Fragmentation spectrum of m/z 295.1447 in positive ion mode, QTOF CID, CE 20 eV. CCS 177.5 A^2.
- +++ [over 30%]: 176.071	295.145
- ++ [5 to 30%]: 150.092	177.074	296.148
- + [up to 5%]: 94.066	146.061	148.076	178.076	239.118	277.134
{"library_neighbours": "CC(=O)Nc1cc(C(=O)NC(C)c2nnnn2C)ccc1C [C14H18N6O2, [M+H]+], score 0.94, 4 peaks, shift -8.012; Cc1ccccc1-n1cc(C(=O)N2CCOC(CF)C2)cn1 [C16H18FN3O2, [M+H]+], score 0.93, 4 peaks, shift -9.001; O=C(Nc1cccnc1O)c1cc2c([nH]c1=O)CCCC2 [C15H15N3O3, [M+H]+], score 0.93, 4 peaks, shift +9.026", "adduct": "[M+H-CH3OH]+", "neutral_mass": "326.1630", "candidate_formulas": "C14H25F3N2OS (-1.0 ppm), C19H22N2O3 (+1.8 ppm), C18H27ClO3 (-3.8 ppm), C19H22F4 (-6.5 ppm); 38 CHNOPSFCl formulas within 10 ppm", "formula": "C19H22N2O3", "fragments": "176.071 C10H10NO2+; 150.092 C9H12NO+", "smiles": "CCC(=O)Nc1cccc(C(=O)Nc2cccc(C(C)OC)c2)c1", "name": "N-[3-(1-methoxyethyl)phenyl]-3-propanamidobenzamide"}
